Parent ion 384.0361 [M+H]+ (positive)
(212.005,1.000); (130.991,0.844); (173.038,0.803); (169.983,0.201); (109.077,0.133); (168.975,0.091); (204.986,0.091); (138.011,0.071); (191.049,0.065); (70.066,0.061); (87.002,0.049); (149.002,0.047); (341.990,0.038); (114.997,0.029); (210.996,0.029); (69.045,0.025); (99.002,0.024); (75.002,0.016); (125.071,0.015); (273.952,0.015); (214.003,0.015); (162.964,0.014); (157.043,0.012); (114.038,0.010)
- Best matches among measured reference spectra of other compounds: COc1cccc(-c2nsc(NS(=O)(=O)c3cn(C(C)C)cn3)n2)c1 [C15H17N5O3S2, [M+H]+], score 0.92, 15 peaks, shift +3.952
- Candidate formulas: C16H9ClF3N3O3 (+1.0 ppm), C14H14ClN5O2S2 (+2.8 ppm), C9H19Cl2N3O7S (-8.5 ppm), C11H14NO12P (+9.0 ppm); 181 CHNOPSFCl formulas within 10 ppm
- Formula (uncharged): C14H14ClN5O2S2
- Functional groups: sulfonamide; benzene ring; imidazole; aryl chloride
- Deduced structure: CC(C)n1cnc(S(=O)(=O)Nc2nc(-c3ccccc3Cl)ns2)c1
- Proper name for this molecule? N-[3-(2-chlorophenyl)-1,2,4-thiadiazol-5-yl]-1-(propan-2-yl)-1H-imidazole-4-sulfonamide
- MS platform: Bruker timsTOF Pro 2
- CE: 40 eV
- Collision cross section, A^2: 191.5
